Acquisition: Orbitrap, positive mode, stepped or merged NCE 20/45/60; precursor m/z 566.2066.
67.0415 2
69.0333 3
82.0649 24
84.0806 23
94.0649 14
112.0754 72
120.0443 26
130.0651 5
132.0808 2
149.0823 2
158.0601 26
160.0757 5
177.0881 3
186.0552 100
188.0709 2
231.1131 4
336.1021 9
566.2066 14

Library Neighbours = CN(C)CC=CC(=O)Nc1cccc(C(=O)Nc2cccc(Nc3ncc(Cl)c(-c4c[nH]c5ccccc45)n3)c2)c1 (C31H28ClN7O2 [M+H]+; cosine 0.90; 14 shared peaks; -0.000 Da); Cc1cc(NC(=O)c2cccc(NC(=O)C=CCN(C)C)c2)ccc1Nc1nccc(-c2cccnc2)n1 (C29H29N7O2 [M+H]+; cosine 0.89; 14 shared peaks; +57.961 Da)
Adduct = [M+H]+
Formula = C31H28ClN7O2
Smiles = CN(C)CC=CC(=O)Nc1ccc(C(=O)Nc2cccc(Nc3ncc(Cl)c(-c4c[nH]c5ccccc45)n3)c2)cc1
Name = THZ1
